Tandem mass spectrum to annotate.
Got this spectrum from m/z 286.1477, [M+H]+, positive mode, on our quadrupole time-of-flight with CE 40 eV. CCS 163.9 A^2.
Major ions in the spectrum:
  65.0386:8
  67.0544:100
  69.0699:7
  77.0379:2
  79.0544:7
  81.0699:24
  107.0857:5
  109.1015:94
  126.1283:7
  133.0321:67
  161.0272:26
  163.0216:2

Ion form [M+H]+; neutral M computed as 286.1477 - 1.0073 = 285.1404.
Mass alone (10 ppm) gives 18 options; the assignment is C14H23NO3S, error +2.0 ppm, RDBE 4.
Breaking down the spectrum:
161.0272 C6H9O3S+, loss of C8H15N
133.0321 C5H9O2S+, loss of C9H15NO
109.1015 C8H13+, loss of C6H11NO3S
81.0699 C6H9+, loss of C8H15NO3S
67.0544 C5H7+, loss of C9H17NO3S
On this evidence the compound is 1,1-dioxo-N-{spiro[2.5]octan-6-yl}-1lambda6-thiane-4-carboxamide (C14H23NO3S), SMILES C1CC(NC(=O)C2CCS(=O)(=O)CC2)CCC12CC2.
